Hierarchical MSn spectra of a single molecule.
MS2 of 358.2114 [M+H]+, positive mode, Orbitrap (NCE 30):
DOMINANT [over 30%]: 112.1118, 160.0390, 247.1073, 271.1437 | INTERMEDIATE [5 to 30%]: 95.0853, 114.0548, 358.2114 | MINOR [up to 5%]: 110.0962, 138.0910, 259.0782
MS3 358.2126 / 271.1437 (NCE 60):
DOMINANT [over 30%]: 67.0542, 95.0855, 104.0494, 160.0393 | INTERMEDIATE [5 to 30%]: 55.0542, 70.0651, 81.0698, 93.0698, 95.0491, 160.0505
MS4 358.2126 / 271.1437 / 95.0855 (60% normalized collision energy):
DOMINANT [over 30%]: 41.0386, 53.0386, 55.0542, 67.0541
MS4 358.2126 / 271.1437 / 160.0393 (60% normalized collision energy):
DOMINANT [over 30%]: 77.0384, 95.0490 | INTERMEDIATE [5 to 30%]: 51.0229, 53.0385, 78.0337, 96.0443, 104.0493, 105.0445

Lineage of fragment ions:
C20H28N3O3+, minus C4H9NO gives C16H19N2O2+, minus C9H8N2O2 gives C7H11+
C20H28N3O3+, minus C4H9NO gives C16H19N2O2+, minus C7H13N gives C9H6NO2+
What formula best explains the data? C20H27N3O3
In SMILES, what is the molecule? Cc1cc(C(=O)N2CCOCC2)ccc1NC(=O)N1CCC(C2CC2)C1
